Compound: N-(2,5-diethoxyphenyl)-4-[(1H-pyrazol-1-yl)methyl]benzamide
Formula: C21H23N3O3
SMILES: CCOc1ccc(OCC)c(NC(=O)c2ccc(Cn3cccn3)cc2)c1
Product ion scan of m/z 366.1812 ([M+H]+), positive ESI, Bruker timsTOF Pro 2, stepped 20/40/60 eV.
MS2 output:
185.072	100	C11H9N2O+
157.077	37	C10H9N2+
130.066	7
119.050	10	C8H7O+
105.034	24	C7H5O+
89.039	7	C7H5+
79.029	10	C4H3N2+
77.039	9	C6H5+
CCS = 196.8
